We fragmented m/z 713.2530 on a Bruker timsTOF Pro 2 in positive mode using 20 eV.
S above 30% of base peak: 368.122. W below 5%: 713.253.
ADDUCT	[2M+Na]+
FORMULA	C17H19N3O5
FRAGMENTS	368.122 C17H19N3NaO5+
